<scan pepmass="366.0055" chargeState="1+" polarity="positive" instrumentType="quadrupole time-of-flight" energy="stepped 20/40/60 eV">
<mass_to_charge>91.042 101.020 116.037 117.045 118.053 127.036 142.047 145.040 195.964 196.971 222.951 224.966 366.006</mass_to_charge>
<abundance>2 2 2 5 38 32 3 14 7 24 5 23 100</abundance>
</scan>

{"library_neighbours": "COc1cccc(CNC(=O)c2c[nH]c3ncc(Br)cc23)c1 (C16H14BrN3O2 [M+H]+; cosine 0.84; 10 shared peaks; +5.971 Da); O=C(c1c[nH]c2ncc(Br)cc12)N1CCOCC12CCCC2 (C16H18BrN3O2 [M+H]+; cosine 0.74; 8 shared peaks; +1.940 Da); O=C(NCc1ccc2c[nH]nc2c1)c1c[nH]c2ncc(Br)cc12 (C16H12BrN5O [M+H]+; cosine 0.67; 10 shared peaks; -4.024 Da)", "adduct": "[M+H]+", "neutral_mass": "364.9975", "formula": "C15H10BrF2N3O", "precursor_ion": "C15H11BrF2N3O+", "fragments": "224.966 C8H6BrN2O+, 222.951 C8H4BrN2O+, 145.040 C8H5N2O+, 127.036 C7H5F2+, 117.045 C7H5N2+", "rdbe": "11", "smiles": "O=C(NCc1cc(F)ccc1F)c1c[nH]c2ncc(Br)cc12"}
